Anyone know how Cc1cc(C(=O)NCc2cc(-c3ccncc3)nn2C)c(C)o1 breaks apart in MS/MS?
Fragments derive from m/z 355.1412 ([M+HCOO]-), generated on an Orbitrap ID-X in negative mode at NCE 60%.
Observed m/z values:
major (> 30 %): m/z 44.9976
moderate (5–30 %): m/z 54.0343,95.0496,122.0241,158.0714
minor (≤ 5 %): m/z 103.0294,108.0448,150.0552
